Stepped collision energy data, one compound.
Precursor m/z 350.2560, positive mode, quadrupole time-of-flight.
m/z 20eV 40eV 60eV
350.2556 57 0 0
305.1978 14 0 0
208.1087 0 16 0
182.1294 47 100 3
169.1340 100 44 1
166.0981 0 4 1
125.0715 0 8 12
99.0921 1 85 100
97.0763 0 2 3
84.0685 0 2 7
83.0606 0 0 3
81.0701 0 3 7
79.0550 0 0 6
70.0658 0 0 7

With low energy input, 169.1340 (C9H17N2O+) is the prominent product ion; with high energy input, 99.0921 (C5H11N2+) is.
Adduct	[M+H]+
Fragments	305.1978 C16H25N4O2+, 208.1087 C10H14N3O2+, 182.1294 C9H16N3O+, 169.1340 C9H17N2O+, 125.0715 C6H9N2O+, 99.0921 C5H11N2+
Formula	C18H31N5O2
Smiles	C1CCC(CNC(=O)N2CCN(Cc3cc(C)on3)CC2)(N(C)C)C1
